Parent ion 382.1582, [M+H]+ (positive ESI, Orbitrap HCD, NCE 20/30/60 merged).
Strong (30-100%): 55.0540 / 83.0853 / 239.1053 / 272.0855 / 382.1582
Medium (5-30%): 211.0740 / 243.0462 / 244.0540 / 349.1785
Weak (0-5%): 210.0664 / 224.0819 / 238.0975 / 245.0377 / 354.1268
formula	C21H23N3O2S
name	N-(6-ETHYL-5-OXO-5,6-DIHYDROPYRIDO[2,3-B][1,5]BENZOTHIAZEPIN-9-YL)CYCLOHEXANECARBOXAMIDE
smiles	CCN1C(=O)c2cccnc2Sc2cc(NC(=O)C3CCCCC3)ccc21
